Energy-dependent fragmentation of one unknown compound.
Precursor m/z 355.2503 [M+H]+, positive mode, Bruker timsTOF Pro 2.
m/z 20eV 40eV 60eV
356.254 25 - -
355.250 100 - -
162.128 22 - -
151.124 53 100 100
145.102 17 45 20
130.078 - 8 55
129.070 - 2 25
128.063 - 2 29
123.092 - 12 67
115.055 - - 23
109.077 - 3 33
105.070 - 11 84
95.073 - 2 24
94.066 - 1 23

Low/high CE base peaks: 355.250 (C21H31N4O+) / 151.124 (C9H15N2+).
Which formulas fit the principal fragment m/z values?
162.128 C11H16N+; 151.124 C9H15N2+; 145.102 C11H13+; 130.078 C10H10+; 129.070 C10H9+; 128.063 C10H8+; 123.092 C7H11N2+; 115.055 C9H7+
Elemental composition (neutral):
C21H30N4O
Give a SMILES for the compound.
Cc1ccc(CC2CN(C(=O)NC(C)Cc3c(C)nn(C)c3C)C2)cc1
